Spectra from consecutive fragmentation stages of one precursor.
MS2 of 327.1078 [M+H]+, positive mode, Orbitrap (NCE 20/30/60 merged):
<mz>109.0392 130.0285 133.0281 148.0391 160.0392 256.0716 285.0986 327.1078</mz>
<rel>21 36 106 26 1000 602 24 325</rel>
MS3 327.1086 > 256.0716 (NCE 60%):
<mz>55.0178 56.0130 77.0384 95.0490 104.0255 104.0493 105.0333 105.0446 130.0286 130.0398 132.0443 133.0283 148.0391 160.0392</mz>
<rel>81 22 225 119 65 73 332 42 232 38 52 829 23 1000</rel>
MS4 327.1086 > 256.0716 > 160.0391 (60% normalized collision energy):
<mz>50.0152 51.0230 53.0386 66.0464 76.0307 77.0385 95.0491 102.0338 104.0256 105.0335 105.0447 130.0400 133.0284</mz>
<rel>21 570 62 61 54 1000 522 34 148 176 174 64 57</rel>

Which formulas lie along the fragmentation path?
C16H15N4O4+ -(C3H5NO)-> C13H10N3O3+ -(C4H4N2O)-> C9H6NO2+
{"formula": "C16H14N4O4", "smiles": "C1(=O)c2ccccc2C(=O)N1Cc1noc(C2CN(C(C)=O)C2)n1"}
